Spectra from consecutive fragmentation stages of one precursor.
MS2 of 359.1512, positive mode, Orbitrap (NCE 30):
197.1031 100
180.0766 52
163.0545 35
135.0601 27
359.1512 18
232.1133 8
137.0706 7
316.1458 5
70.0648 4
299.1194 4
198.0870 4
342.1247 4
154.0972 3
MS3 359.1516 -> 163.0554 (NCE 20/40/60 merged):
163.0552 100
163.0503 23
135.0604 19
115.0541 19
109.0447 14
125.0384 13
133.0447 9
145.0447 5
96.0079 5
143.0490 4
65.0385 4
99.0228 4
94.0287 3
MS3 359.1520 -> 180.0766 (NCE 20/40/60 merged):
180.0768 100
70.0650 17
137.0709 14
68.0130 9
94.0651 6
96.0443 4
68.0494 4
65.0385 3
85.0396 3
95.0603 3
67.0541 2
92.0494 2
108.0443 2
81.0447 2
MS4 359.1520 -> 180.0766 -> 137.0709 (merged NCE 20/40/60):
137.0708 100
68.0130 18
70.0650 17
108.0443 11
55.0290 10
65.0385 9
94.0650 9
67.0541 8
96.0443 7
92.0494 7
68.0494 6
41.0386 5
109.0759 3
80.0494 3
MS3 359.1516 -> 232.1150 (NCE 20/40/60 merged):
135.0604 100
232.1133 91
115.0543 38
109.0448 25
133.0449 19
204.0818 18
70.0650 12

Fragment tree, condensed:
C18H20FN4O3+ -(C8H12N4O2)-> C10H8FO+
C18H20FN4O3+ -(C10H10FNO)-> C8H10N3O2+ -(CHNO)-> C7H9N2O+
C18H20FN4O3+ -(C4H5N3O2)-> C14H15FNO+
Question: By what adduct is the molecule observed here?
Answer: [M+H]+
Question: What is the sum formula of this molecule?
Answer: C18H19FN4O3
Question: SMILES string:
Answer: O=C(CC=Cc1ccccc1F)NC1CCN(c2cc(=O)[nH]c(=O)[nH]2)C1
